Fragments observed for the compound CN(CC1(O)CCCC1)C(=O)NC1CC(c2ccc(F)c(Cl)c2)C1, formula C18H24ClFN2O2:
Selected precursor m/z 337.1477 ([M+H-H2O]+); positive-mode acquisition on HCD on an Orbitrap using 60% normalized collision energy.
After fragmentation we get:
44.049 <64%> 70.065 <13%> 79.054 <25%> 81.069 <100%> 91.054 <11%> 112.112 <82%> 147.060 <10%> 148.068 <19%>
